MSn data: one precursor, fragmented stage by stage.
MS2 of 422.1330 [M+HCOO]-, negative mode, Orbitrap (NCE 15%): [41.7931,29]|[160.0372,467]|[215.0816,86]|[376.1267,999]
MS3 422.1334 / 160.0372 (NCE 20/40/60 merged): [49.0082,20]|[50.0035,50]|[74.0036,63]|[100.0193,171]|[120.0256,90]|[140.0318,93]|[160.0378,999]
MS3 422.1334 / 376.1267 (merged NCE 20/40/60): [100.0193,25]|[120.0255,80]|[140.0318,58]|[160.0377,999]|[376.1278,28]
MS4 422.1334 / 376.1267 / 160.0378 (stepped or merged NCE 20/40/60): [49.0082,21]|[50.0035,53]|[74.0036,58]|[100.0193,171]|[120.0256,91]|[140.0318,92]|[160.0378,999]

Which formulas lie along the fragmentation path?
C20H19F3N3O4-, minus C13H14N2O4 gives C7H5F3N-
C20H19F3N3O4-, minus CH2O2 gives C19H17F3N3O2-, minus C12H12N2O2 gives C7H5F3N-
formula	C19H18F3N3O2
smiles	O=C(NCC1CC(=O)N(c2ccccc2)C1)Nc1ccccc1C(F)(F)F
